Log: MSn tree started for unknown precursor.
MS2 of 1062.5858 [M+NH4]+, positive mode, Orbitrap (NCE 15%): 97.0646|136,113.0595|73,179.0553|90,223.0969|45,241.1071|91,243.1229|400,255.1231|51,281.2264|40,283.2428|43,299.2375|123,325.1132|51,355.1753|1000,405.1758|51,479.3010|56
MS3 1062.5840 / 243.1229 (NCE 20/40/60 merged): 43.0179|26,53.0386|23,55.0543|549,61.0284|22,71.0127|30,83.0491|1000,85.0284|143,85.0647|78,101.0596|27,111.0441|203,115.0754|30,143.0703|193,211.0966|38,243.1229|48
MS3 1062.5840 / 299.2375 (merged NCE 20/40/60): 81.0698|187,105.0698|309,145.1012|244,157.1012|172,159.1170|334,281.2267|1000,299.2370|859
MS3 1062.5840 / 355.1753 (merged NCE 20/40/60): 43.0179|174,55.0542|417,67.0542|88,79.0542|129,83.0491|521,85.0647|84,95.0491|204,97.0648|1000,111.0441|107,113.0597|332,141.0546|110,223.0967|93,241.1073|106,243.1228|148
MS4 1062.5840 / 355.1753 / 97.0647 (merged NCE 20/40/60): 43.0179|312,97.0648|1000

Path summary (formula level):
C52H88NO21+, minus C40H69NO16 gives C12H19O5+
C52H88NO21+, minus C34H61NO14 gives C18H27O7+, minus C12H18O6 gives C6H9O+
{"formula": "C52H84O21", "np_class": "Terpenoids; Steroids; Pregnane steroids", "smiles": "CC=C(C)C(=O)OC1C(C)OC(OC2C(C)OC(OC3CCC4(C)C(=CCC5C4CCC4(C)C(C(C)OC6OC(COC7OC(CO)C(O)C(O)C7O)C(O)C(O)C6O)CCC54O)C3)CC2OC)C(O)C1OC"}
